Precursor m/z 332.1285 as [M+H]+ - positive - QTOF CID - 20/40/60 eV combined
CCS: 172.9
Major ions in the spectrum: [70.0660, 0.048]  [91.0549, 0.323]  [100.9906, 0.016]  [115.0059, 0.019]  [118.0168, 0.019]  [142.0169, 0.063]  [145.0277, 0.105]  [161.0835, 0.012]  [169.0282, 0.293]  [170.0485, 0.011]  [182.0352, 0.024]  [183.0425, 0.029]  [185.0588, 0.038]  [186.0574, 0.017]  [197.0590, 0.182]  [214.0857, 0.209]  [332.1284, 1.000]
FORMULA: C16H18ClN5O
SMILES: Nc1ncnc(NC2CCN(C(=O)Cc3ccccc3)C2)c1Cl
